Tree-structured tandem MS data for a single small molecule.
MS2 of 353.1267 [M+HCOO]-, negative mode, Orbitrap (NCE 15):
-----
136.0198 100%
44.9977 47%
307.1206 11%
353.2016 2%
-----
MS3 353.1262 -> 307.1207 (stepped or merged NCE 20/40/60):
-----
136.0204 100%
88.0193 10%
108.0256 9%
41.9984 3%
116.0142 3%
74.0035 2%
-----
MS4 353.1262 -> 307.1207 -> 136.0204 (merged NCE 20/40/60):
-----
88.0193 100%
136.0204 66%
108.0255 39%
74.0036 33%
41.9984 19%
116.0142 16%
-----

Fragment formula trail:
C15H18FN4O5- -(CH2O2)-> C14H16FN4O3- -(C7H13N3O2)-> C7H3FNO-
What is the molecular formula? C14H17FN4O3
Inferred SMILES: NCC1CN(C(=O)NCc2noc3ccc(F)cc23)CCO1
